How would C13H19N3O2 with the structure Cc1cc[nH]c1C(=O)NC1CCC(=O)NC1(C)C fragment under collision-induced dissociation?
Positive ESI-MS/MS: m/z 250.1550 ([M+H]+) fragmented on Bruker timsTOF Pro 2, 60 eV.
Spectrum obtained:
#1 78.034 (11) (C5H4N+)
#2 80.050 (46) (C5H6N+)
#3 81.069 (4) (C6H9+)
#4 84.042 (4)
#5 84.082 (4) (C5H10N+)
#6 98.096 (9) (C6H12N+)
#7 108.045 (100) (C6H6NO+)
#8 109.041 (3) (C5H5N2O+)
#9 126.090 (2) (C7H12NO+)
